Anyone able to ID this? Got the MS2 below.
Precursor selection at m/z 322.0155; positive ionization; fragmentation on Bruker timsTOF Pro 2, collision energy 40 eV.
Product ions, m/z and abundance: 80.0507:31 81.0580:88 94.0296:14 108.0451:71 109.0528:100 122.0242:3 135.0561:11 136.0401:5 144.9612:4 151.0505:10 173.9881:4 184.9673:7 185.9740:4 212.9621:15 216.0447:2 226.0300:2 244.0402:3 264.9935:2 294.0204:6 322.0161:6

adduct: [M+H]+
formula: C14H9Cl2N3O2
smiles: Cn1c(-c2nc(-c3ccc(Cl)c(Cl)c3)no2)cccc1=O
